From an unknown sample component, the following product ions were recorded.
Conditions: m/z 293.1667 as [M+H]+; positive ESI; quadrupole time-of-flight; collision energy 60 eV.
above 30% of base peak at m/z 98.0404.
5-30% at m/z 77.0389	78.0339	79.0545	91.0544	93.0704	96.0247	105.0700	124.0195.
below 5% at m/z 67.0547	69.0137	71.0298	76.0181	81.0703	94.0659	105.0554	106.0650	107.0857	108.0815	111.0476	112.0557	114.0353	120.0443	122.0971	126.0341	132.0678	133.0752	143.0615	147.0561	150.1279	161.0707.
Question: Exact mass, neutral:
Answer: 292.1587
Question: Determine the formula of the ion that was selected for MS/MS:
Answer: C16H22FN2O2+
Question: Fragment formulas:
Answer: 124.0195 C6H3FNO+, 98.0404 C5H5FN+, 96.0247 C5H3FN+, 91.0544 C7H7+, 77.0389 C6H5+
Question: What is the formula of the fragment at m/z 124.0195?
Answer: C6H3FNO+
Question: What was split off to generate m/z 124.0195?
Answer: C10H19NO
Question: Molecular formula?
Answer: C16H21FN2O2
Question: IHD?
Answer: 7
Question: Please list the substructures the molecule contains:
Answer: amide, alcohol, pyridine, piperidine, aryl fluoride
Question: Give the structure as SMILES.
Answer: O=C(c1ccncc1F)N1CCC2(CCC(O)CC2)CC1
Question: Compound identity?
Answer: 3-(3-fluoropyridine-4-carbonyl)-3-azaspiro[5.5]undecan-9-ol
